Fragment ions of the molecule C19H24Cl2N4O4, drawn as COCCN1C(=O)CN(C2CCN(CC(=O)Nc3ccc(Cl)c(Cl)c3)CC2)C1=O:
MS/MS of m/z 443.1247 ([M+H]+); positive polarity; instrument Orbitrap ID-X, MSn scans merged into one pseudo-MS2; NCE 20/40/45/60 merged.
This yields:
MZ | 44.0495 | 55.0542 | 59.0491 | 82.0650 | 84.0807 | 96.0807 | 153.0657 | 173.9872 | 179.0815 | 211.1078 | 254.1501 | 443.1251
RA | 266 | 53 | 52 | 140 | 61 | 323 | 92 | 133 | 72 | 401 | 314 | 1000
assignment | C2H6N+ | C4H7+ | C3H7O+ | C5H8N+ | C5H10N+ | C6H10N+ | C7H9N2O2+ | C7H6Cl2N+ | C9H11N2O2+ | C10H15N2O3+ | C12H20N3O3+ | C19H25Cl2N4O4+
